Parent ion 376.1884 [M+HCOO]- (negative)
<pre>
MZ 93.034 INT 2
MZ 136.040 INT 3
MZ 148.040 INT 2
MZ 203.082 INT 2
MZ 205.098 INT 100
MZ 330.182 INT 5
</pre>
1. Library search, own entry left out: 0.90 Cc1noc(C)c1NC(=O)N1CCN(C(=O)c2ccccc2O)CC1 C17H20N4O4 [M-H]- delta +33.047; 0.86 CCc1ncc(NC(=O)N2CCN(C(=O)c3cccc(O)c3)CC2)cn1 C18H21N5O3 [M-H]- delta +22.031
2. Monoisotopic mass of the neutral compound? 331.1896
3. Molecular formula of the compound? C18H25N3O3
4. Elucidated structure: O=C(NCC1CCCC1)N1CCN(C(=O)c2cccc(O)c2)CC1
5. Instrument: Bruker timsTOF Pro 2
6. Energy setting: 40 eV
7. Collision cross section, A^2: 191.9
